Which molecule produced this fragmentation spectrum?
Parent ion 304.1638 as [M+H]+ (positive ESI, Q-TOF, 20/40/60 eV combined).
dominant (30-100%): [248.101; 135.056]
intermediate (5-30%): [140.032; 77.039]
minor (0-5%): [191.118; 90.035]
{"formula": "C14H20F3N3O", "smiles": "CN(CC(F)(F)F)C(=O)c1cc(C2CC2)n(C(C)(C)C)n1"}
